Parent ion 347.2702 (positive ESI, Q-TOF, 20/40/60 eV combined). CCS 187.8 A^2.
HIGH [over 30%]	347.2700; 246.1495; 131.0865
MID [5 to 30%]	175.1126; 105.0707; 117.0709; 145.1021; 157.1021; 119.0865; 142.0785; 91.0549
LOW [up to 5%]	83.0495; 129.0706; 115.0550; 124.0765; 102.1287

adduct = [M+H]+
neutral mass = 346.2620
precursor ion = C21H35N2O2+
fragments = 246.1495 C15H20NO2+, 175.1126 C12H15O+, 157.1021 C12H13+, 145.1021 C11H13+, 131.0865 C10H11+, 119.0865 C9H11+, 117.0709 C9H9+, 105.0707 C8H9+
formula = C21H34N2O2
rdbe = 6
groups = amide, tertiary amine, benzene ring
smiles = Cc1ccccc1C1(C(=O)NCCN(C(C)C)C(C)C)CCOCC1
name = N-{2-[bis(propan-2-yl)amino]ethyl}-4-(2-methylphenyl)oxane-4-carboxamide
